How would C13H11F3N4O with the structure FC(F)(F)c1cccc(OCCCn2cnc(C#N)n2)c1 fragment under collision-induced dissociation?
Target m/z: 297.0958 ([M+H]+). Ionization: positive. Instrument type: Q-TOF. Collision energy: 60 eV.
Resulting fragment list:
major [over 30%] at m/z 127.036, 145.026 [C7H4F3+].
moderate [5 to 30%] at m/z 95.032, 125.020 [C7H3F2+], 135.067 [C6H7N4+], 143.031 [C7H5F2O+].
minor [up to 5%] at m/z 77.039, 175.038 [C8H6F3O+].
CCS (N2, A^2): 161.3
